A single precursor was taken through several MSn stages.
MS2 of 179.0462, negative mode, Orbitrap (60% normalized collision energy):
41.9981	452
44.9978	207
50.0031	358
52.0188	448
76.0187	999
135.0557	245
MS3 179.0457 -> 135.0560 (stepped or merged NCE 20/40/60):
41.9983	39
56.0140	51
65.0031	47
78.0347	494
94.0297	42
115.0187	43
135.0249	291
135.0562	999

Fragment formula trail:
C8H7N2O3- -(CO2)-> C7H7N2O-
Give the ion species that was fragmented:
[M-H]-
Formula:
C8H8N2O3
Structure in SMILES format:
c1cc(C(=O)NC)ncc1C(=O)O
Chemical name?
6-(methylcarbamoyl)pyridine-3-carboxylic acid
